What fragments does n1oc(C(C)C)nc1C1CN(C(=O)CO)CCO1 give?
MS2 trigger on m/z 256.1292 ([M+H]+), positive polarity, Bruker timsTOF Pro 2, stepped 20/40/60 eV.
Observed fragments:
**Large (> 30 %)** 86.0603 [C4H8NO+], 128.0825 [C5H10N3O+], 198.1244 [C9H16N3O2+]
**Medium (5–30 %)** 144.0661 [C6H10NO3+], 186.0879 [C7H12N3O3+], 256.1298 [C11H18N3O4+]
**Small (≤ 5 %)** 71.0606 [C3H7N2+], 98.0598 [C5H8NO+], 111.0549 [C5H7N2O+], 138.0663 [C6H8N3O+]
CCS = 156.7
